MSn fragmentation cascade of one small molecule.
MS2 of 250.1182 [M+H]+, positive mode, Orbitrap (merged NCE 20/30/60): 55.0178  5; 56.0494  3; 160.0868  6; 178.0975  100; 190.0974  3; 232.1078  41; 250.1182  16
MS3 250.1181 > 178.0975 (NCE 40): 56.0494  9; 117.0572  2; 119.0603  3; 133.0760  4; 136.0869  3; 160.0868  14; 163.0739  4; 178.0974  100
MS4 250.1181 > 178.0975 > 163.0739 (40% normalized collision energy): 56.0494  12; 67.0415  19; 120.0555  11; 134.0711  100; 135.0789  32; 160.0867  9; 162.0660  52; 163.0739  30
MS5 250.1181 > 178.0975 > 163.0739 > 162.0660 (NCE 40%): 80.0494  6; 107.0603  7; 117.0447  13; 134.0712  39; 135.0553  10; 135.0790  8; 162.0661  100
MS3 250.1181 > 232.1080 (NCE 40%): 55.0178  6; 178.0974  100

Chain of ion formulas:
C12H16N3O3+ -(C3H4O2)-> C9H12N3O+ -(CH3)-> C8H9N3O+ -(H)-> C8H8N3O+
C12H16N3O3+ -(H2O)-> C12H14N3O2+
Q: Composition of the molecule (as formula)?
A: C12H15N3O3
Q: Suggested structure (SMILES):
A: Cc1cc(=O)n(CCC(=O)O)c2nn(C)c(C)c12
